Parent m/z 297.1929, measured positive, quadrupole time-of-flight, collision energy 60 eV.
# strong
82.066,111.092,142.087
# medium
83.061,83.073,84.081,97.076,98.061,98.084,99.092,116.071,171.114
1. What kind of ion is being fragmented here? [M+H]+
2. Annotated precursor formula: C14H25N4O3+
3. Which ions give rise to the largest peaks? 142.087 C7H12NO2+, 116.071 C5H10NO2+, 111.092 C6H11N2+, 97.076 C5H9N2+, 82.066 C5H8N+
4. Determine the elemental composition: C14H24N4O3
5. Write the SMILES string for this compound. COCC(=O)N1CCN(Cc2nnc(C(C)(C)C)o2)CC1
